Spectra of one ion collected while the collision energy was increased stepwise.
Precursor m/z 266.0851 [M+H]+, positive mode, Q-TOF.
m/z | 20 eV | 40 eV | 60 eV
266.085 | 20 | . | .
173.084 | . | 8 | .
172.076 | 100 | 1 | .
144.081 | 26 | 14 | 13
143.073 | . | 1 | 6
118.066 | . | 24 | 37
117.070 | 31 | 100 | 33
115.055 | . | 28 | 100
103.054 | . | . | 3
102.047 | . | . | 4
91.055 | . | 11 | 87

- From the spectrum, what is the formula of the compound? C13H15NO3S
- Give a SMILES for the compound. CCS(=O)(=O)Cc1coc(-c2ccc(C)cc2)n1
